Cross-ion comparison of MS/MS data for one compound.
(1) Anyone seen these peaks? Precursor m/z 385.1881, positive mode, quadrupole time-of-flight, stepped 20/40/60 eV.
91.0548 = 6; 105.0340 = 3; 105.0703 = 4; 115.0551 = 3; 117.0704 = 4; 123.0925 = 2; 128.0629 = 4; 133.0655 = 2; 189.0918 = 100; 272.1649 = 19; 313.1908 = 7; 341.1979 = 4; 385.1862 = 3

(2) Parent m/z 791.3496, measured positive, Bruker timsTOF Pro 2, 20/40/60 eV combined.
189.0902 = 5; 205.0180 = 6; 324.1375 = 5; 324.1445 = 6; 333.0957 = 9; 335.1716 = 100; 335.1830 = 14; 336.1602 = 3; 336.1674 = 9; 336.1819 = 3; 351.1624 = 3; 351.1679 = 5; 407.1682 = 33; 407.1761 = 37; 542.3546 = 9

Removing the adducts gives 384.1808 from 385.1881 as [M+H]+, 384.1802 from 791.3496 as [2M+Na]+.
{"formula": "C20H24N4O4", "fragments": "from the [2M+Na]+ precursor, 333.0957 C16H14N4NaO3+; 189.0902 C12H13O2+", "smiles": "N1(C(=O)c2ccc(C3CCOCC3)cc2)CCCC(n2cc(C(=O)O)nn2)C1"}
